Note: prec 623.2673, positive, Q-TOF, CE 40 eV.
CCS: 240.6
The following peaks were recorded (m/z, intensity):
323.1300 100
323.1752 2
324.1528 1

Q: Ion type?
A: [2M+Na]+
Q: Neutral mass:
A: 300.1398
Q: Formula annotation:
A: C13H18F2N4O2
